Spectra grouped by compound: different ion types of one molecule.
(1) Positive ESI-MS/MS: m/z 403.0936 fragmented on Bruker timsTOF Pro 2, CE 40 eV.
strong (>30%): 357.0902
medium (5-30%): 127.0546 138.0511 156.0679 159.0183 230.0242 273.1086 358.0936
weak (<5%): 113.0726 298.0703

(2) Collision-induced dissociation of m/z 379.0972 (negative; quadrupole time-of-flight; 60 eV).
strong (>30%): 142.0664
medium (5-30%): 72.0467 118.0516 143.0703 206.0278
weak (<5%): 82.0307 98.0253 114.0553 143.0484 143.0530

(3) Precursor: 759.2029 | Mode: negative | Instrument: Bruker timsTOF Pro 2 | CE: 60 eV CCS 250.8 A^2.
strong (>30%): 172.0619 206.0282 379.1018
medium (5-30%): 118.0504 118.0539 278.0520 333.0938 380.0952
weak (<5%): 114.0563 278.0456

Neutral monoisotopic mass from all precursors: 380.1044 from 403.0936 as [M+Na]+, 380.1045 from 379.0972 as [M-H]-, 380.1051 from 759.2029 as [2M-H]-.
Q: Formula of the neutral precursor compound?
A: C17H20N2O6S
Q: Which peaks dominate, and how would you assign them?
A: from the [M-H]- precursor, 206.0278 C10H8NO2S-; 118.0516 C4H8NO3-; 114.0553 C5H8NO2-; 98.0253 C4H4NO2-; 72.0467 C3H6NO-
Q: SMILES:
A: CC(O)(CNC(=O)CCNS(=O)(=O)c1ccc2ccccc2c1)C(=O)O
Q: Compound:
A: 2-hydroxy-2-methyl-3-[3-(naphthalene-2-sulfonamido)propanamido]propanoic acid
